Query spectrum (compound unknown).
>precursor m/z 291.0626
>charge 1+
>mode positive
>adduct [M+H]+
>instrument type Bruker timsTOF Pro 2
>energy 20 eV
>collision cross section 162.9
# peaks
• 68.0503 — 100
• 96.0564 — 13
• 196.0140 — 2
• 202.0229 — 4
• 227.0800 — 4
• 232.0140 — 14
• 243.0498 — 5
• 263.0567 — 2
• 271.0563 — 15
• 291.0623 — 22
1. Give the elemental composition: C11H10ClF3N4
2. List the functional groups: aniline nitrogen; benzene ring; trifluoromethyl; aryl chloride
3. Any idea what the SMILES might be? Cn1cc(CNc2ccc(Cl)c(C(F)(F)F)c2)nn1
